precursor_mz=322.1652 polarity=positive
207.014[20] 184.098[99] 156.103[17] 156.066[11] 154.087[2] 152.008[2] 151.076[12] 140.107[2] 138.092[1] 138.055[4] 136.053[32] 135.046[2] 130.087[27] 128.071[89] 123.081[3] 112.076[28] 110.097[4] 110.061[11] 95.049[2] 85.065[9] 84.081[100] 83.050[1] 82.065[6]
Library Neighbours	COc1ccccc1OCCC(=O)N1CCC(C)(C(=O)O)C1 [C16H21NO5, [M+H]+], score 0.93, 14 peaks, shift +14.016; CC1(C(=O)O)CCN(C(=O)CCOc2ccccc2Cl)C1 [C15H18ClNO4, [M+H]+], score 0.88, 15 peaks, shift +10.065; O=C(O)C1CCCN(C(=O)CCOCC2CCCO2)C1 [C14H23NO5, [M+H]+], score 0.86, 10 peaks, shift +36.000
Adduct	[M+H]+
Formula	C17H23NO5
Rdbe	7
Smiles	COc1cc(C)ccc1OCCC(=O)N1CCC(C)(C(=O)O)C1
Instrument	Bruker timsTOF Pro 2
Collision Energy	40 eV
Ccs	177.8
